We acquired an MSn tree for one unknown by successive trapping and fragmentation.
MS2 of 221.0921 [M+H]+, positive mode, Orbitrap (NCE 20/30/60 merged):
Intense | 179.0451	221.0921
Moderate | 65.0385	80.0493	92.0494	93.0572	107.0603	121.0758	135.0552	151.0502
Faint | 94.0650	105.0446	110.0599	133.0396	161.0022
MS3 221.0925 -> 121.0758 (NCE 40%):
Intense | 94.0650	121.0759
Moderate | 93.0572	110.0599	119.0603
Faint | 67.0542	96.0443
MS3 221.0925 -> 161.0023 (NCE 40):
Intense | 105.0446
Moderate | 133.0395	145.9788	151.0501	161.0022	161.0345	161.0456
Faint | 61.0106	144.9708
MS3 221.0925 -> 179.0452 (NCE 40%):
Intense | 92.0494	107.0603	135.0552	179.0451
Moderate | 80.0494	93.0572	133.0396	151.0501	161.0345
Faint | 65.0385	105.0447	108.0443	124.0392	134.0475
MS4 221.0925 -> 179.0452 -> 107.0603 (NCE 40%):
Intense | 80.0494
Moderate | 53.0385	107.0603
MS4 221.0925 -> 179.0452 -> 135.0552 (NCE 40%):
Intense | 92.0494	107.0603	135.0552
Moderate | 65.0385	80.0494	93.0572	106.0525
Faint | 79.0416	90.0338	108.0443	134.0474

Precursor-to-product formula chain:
C11H13N2O3+ -(C3H6)-> C8H7N2O3+ -(C2O3)-> C6H7N2+
C11H13N2O3+ -(C3H6)-> C8H7N2O3+ -(CO2)-> C7H7N2O+
1. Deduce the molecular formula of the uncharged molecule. C11H12N2O3
2. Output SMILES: CC(C)n1c(=O)[nH]c2ccc(C(=O)O)cc21
